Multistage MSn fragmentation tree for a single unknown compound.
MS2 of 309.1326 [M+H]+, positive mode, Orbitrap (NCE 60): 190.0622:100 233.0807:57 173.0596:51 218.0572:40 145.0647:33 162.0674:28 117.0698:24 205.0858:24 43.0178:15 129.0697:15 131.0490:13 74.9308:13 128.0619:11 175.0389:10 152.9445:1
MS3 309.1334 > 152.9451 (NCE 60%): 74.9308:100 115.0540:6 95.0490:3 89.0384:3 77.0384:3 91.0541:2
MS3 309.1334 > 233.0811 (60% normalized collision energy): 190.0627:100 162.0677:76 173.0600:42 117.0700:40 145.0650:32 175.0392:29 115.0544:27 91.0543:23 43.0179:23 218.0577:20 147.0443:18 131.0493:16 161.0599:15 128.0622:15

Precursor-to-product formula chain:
C16H21O6+ -(C3H8O2)-> C13H13O4+
- Formula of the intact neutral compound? C16H20O6
- Structure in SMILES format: COCCOCCc1c(C)c2cc(OC)c(O)cc2oc1=O
